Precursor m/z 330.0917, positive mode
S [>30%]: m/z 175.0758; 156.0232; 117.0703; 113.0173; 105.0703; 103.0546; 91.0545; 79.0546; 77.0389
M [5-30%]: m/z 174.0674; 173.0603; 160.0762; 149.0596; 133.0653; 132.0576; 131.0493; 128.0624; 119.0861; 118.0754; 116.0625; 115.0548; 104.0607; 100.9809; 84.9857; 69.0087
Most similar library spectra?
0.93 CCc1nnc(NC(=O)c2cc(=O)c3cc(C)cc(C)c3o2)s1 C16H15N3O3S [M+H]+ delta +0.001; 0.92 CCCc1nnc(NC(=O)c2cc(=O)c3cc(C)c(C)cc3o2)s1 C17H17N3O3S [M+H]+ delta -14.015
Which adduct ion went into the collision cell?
[M+H]+
Formula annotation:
C16H15N3O3S
Annotate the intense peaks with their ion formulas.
175.0758 C11H11O2+, 156.0232 C5H6N3OS+, 117.0703 C9H9+, 113.0173 C4H5N2S+, 77.0389 C6H5+
The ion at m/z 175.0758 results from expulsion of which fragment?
C5H5N3OS
Annotated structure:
c1(=O)cc(C(=O)Nc2nnc(CC)s2)oc2cc(C)cc(C)c12
MS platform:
Bruker timsTOF Pro 2
CE:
60 eV
CCS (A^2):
177.7
